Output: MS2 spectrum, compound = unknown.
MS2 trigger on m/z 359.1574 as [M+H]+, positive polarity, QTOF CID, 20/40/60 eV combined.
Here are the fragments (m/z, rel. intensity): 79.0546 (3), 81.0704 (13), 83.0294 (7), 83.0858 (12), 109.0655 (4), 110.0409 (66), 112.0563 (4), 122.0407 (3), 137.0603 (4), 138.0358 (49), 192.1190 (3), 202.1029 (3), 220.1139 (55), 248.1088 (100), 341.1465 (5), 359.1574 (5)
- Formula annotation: C20H20F2N2O2
- Write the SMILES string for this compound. O=C(Nc1ccc(F)cc1)C1CCC(C(=O)Nc2ccc(F)cc2)CC1
- Compound: N1,N4-bis(4-fluorophenyl)cyclohexane-1,4-dicarboxamide
